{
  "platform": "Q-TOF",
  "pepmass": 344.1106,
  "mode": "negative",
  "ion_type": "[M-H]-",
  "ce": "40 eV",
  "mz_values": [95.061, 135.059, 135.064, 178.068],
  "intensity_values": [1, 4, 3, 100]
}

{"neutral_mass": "345.1176", "candidate_formulas": "C19H17F2NO3 (+0.7 ppm), C10H20FN3O9 (-1.4 ppm), C11H25Cl2N5OS (+6.3 ppm), C12H22F3N3OS2 (+6.5 ppm), C17H19N3O3S (+9.2 ppm); 67 CHNOPSFCl formulas within 10 ppm", "formula": "C19H17F2NO3", "smiles": "O=C(O)C(CNC(=O)C1CCc2cc(F)ccc21)c1ccc(F)cc1"}
